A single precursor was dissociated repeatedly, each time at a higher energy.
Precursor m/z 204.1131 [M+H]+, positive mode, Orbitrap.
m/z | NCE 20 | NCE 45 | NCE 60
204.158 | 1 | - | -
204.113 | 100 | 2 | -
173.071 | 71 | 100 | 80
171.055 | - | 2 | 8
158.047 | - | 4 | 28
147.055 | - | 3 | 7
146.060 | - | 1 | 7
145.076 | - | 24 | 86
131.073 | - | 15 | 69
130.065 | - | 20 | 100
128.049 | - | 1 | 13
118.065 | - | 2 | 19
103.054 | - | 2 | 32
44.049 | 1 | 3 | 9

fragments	173.071 C10H9N2O+, 158.047 C9H6N2O+, 145.076 C9H9N2+
formula	C11H13N3O
class	Organoheterocyclic compounds / Benzimidazoles
name	Sumanirole
smiles	CNC1Cc2cccc3[nH]c(=O)n(c23)C1
